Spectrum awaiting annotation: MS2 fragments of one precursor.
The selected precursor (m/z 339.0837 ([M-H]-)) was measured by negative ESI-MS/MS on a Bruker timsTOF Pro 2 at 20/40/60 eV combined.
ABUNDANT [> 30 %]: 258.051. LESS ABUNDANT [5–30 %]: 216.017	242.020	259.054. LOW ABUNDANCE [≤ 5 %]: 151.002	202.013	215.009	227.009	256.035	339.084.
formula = C16H13FN6S
smiles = CN(Cc1nnc[nH]1)c1ncnc2scc(-c3ccc(F)cc3)c12
